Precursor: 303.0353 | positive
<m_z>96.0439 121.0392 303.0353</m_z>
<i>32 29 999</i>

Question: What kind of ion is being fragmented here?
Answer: [M+H]+
Question: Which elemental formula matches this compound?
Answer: C15H11ClN2OS
Question: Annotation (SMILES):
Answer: Cc1ccc2c(Cl)c(C(=O)Nc3cccnc3)sc2c1
Question: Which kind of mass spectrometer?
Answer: Orbitrap ID-X
Question: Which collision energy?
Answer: 20% (normalized)
